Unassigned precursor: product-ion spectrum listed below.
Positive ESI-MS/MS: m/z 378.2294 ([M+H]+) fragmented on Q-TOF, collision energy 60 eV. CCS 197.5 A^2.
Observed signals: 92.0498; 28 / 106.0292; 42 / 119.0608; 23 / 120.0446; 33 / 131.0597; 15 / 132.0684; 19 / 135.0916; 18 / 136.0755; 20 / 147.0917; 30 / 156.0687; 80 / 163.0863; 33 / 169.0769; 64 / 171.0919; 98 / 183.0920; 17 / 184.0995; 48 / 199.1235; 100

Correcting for [M+H]+, the parent compound comes out at 378.2294 - 1.0073 = 377.2221 Da.
Neutral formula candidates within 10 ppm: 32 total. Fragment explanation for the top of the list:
C22H27N5O +1.5 ppm, 100%
C19H28FN5O2 -1.5 ppm, 100%
C20H32N3O2P -2.9 ppm, 100%
C21H32ClN3O -3.4 ppm, 88%
C19H31N5OS -7.4 ppm, 100%
Tied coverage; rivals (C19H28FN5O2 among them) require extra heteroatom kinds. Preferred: C22H27N5O, +1.5 ppm, RDBE 12.
Reading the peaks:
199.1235 C13H15N2+, loss of C9H13N3O
184.0995 C12H12N2+, loss of C10H16N3O
171.0919 C11H11N2+, loss of C11H17N3O
169.0769 C11H9N2+, loss of C11H19N3O
163.0863 C9H11N2O+, loss of C13H17N3
156.0687 C10H8N2+, loss of C12H20N3O
147.0917 C9H11N2+, loss of C13H17N3O
120.0446 C7H6NO+, loss of C15H22N4
106.0292 C6H4NO+, loss of C16H24N4
With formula C22H27N5O, the structure that explains the spectrum is CCn1c(C2CCCN2C(=O)c2ccc(CN(C)C)nc2)nc2ccccc21.
